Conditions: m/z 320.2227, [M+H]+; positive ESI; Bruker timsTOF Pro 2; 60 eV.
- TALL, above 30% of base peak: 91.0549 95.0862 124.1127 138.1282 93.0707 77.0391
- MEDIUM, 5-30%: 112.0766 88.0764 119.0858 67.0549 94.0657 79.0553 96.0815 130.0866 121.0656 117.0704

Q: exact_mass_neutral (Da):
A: 319.2147
Q: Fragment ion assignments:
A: 138.1282 C9H16N+; 124.1127 C8H14N+; 112.0766 C6H10NO+; 95.0862 C7H11+; 93.0707 C7H9+; 91.0549 C7H7+; 88.0764 C4H10NO+; 77.0391 C6H5+
Q: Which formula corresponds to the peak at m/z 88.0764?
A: C4H10NO+
Q: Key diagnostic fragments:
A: 77.0391 = phenyl
Q: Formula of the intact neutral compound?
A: C19H29NO3
Q: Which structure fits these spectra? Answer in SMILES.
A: Cc1ccccc1OCC(O)CN1CCOC2(CCCCC2)C1
Q: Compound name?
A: 1-(2-methylphenoxy)-3-{1-oxa-4-azaspiro[5.5]undecan-4-yl}propan-2-ol
